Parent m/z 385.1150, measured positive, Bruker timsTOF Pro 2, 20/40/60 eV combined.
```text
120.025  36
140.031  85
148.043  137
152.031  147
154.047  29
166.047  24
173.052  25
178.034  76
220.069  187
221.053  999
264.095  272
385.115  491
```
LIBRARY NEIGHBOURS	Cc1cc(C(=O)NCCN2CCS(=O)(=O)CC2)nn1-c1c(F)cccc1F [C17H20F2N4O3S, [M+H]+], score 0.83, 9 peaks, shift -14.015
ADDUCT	[M+H]+
NEUTRAL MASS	384.1068
FORMULA	C16H18F2N4O3S
FRAGMENTS	264.095 C13H12F2N3O+, 221.053 C11H7F2N2O+, 220.069 C11H8F2N3+, 148.043 C5H10NO2S+
SMILES	Cc1cc(C(=O)NCCN2CCCS2(=O)=O)nn1-c1c(F)cccc1F
